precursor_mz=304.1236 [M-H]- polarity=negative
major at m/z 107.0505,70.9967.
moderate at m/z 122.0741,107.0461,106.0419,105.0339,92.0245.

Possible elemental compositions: C14H19N5OS (-0.5 ppm), C12H21FN3O3P (+1.4 ppm), C11H20FN5O2S (-4.3 ppm), C9H14F3N9 (-5.1 ppm); 27 CHNOPSFCl formulas within 10 ppm
Deduce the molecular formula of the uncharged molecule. C14H19N5OS
In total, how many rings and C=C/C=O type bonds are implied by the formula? 8
Can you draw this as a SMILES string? Cc1nc(C)c(C(=O)N2CCN(C)C(c3ncc[nH]3)C2)s1
Which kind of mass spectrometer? Bruker timsTOF Pro 2
Energy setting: 60 eV
CCS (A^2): 171.8
